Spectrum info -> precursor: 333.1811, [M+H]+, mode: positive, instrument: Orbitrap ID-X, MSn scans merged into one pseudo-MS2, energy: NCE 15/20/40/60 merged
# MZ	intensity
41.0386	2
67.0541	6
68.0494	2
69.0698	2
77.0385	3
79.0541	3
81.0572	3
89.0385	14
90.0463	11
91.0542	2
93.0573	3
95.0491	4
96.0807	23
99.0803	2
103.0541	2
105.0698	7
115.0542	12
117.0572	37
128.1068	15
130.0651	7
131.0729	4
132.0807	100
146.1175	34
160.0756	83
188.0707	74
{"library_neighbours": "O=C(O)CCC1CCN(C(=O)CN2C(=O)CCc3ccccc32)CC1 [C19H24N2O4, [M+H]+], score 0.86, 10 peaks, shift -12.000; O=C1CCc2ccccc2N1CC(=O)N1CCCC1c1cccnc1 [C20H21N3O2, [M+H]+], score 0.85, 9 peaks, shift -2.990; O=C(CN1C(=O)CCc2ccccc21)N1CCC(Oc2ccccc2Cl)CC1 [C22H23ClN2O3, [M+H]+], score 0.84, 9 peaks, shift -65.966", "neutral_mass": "332.1736", "candidate_formulas": "C18H24N2O4 (+0.7 ppm), C14H28F3O3P (+3.0 ppm), C13H25ClN6O2 (+3.2 ppm), C19H25FN2S (+4.7 ppm); 19 CHNOPSFCl formulas within 5 ppm", "formula": "C18H24N2O4", "groups": "amide; lactam; alcohol; methoxy; benzene ring; piperidine", "smiles": "COCC1(O)CCN(C(=O)CN2C(=O)CCc3ccccc32)CC1"}
